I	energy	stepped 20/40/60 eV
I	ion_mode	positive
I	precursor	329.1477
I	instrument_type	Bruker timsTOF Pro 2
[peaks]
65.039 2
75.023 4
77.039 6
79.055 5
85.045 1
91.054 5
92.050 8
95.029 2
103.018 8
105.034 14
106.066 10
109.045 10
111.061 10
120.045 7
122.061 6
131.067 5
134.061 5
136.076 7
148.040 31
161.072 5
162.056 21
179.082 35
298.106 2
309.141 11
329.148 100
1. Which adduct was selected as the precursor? [M+H]+
2. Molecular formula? C16H19F3N2O2
3. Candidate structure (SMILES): CNC(=O)c1cccc(C(=O)NC2(C(F)(F)F)CCCCC2)c1
